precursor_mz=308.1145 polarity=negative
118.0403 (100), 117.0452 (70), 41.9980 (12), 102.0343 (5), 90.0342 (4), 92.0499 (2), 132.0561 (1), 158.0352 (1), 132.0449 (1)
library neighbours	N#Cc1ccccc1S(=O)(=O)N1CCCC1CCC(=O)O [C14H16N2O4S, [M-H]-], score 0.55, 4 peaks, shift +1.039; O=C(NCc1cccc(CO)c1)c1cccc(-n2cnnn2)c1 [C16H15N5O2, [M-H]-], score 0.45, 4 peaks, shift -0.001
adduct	[M-H]-
formula	C16H15N5O2
precursor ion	C16H14N5O2-
diagnostic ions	41.9980 = cyanate
smiles	COc1ccccc1C=NNC(=O)Cn1nc2ccccc2n1
name	2-(2H-benzotriazol-2-yl)-N'-[(E)-(2-methoxyphenyl)methylidene]acetohydrazide
instrument	Orbitrap ID-X
collision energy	NCE 60%
